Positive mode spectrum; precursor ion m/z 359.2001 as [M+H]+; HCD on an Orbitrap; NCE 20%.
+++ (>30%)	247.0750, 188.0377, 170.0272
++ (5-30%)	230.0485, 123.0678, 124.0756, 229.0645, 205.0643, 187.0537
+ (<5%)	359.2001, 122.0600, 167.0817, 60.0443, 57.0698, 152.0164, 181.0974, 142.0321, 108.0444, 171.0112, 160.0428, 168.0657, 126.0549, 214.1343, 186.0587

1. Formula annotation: C17H30N2O4S
2. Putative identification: 2-acetyl-5,5-dioxo-N-(2,4,4-trimethylpentan-2-yl)-5lambda6-thia-2-azaspiro[3.4]octane-8-carboxamide
3. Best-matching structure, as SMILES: CC(=O)N1CC2(C1)C(C(=O)NC(C)(C)CC(C)(C)C)CCS2(=O)=O
